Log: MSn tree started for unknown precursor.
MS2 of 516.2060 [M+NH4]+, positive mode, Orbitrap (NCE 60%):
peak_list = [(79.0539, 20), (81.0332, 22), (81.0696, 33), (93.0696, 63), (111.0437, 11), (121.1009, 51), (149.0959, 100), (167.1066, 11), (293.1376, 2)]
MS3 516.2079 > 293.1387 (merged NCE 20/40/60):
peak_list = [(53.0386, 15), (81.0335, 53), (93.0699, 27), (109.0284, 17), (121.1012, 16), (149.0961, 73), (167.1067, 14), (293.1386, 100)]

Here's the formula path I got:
C23H34NO12+ -(C7H13NO7)-> C16H21O5+
Question: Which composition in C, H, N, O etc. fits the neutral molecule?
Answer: C23H30O12
Question: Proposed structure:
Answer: CC(C)(O)C1CC=C(C(=O)OCC2OC(Oc3c(O)cc(C(=O)O)cc3O)C(O)C(O)C2O)CC1
Question: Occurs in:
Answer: Eucalyptus globulus
